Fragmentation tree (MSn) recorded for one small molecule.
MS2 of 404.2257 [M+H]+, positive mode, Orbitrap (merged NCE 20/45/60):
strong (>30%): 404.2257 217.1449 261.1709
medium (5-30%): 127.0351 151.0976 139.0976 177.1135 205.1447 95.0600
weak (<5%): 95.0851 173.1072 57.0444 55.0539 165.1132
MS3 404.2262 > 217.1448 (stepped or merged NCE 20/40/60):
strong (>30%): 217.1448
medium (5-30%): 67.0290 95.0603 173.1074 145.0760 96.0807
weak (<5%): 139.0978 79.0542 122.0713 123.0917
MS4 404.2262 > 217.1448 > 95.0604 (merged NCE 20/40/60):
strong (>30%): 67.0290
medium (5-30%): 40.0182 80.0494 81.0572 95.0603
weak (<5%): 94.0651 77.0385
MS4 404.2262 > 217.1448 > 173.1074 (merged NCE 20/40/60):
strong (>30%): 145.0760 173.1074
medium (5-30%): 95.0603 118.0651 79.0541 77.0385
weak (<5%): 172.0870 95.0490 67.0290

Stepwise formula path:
C21H28F2N5O+ -(C9H11F2NO)-> C12H17N4+ -(CH4N2)-> C11H13N2+
1. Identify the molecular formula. C21H27F2N5O
2. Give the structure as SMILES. C(C)Nc1cc(N2CCCC(CCC(=O)NCc3cc(F)cc(F)c3)C2)ncn1
